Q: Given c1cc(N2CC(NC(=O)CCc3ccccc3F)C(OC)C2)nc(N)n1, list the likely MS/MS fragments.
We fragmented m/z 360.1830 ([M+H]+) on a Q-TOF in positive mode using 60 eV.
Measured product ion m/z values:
  161.0827   999
  109.0455   545
  123.0644   539
  135.0675   480
  103.0549   342
  144.0563   325
  94.0409   219
  134.0651   163
  95.0483   106
  110.0647   102
  108.0563   93
  193.1093   93
  163.0974   87
  117.0453   82
  111.0675   77
  77.0393   70
  81.0454   67
  92.0501   66
  153.0779   61
  210.1357   51
